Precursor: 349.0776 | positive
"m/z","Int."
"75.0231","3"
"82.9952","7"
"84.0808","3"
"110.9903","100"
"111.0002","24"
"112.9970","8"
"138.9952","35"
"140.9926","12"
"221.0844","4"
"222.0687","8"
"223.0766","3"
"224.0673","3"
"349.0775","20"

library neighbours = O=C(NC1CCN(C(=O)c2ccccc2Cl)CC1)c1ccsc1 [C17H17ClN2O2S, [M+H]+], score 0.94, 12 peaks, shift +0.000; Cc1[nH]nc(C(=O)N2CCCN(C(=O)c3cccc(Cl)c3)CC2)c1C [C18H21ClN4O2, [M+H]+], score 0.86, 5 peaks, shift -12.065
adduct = [M+H]+
formula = C17H17ClN2O2S
diagnostic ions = 84.0808 = tetrahydropyridinium (piperidine type)
smiles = c1cc(Cl)cc(C(=O)N2CCC(NC(=O)c3ccsc3)CC2)c1
instrument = Bruker timsTOF Pro 2
collision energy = stepped 20/40/60 eV
ccs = 182.6
